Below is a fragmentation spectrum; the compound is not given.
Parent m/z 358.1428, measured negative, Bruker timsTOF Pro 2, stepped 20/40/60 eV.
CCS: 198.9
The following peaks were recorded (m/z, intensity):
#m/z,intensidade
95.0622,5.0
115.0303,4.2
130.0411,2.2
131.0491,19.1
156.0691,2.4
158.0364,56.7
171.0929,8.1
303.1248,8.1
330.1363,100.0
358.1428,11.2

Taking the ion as [M-H]-, the neutral mass is 358.1428 + 1.0073 = 359.1501 Da.
Candidates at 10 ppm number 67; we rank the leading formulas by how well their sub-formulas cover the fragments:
C19H17N7O +1.7 ppm, 98%
C11H21N9O3S +3.5 ppm, 98%
C11H27ClN5O4P +3.2 ppm, 92%
C13H22ClF4N5 +0.3 ppm, 87%
Rather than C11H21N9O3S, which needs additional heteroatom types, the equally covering C19H17N7O is selected (+1.7 ppm, RDBE 15).
Breaking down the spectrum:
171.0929 C11H11N2-, loss of C8H5N5O
95.0622 C5H7N2-, loss of C14H9N5O
Fragment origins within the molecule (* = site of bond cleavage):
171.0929 *c1ccc(-n2nc(C)cc2C)cc1
95.0622 *n1nc(C)cc1C
Conclusion: 4-(3,5-dimethyl-1H-pyrazol-1-yl)-N-[4-(1H-1,2,3,4-tetrazol-1-yl)phenyl]benzamide, C19H17N7O, Cc1cc(C)n(-c2ccc(C(=O)Nc3ccc(-n4cnnn4)cc3)cc2)n1.
